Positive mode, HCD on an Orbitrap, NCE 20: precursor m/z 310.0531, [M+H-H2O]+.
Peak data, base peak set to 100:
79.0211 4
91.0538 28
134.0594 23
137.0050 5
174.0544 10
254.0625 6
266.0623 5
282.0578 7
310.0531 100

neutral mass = 327.0565
precursor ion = C17H12NO3S+
fragments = 282.0578 C16H12NO2S+; 174.0544 C10H8NO2+; 134.0594 C8H8NO+
neutral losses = CO (carbon monoxide) to 282.0578
formula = C17H13NO4S
rdbe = 12
groups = carboxylic acid; benzene ring; pyridine
smiles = Cn1c(=O)c(Sc2ccccc2C(=O)O)c(O)c2ccccc21
name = 2-[(1,2-Dihydro-4-hydroxy-1-methyl-2-oxo-3-quinolinyl)thio]benzoic acid
